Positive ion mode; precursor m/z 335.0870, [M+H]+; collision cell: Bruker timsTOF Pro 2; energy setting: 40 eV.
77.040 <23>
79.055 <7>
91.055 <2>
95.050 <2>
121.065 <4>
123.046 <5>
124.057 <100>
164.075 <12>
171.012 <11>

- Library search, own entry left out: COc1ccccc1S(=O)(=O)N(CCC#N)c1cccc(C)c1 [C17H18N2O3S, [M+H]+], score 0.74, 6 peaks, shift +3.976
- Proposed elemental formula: C16H15FN2O3S
- MS2 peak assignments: 171.012 C7H7O3S+; 124.057 C7H7FN+
- Elucidated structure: COc1ccccc1S(=O)(=O)N(CCC#N)c1ccc(F)cc1
